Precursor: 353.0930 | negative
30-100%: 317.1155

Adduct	[M+Cl]-
Formula	C17H14N6O
Precursor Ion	C17H14ClN6O-
Neutral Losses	ClH (hydrogen chloride) to 317.1155
Smiles	O=C(NCc1nc2ccccc2[nH]1)c1cc(-c2ccncc2)n[nH]1
Instrument	Orbitrap ID-X
Collision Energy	15% (normalized)
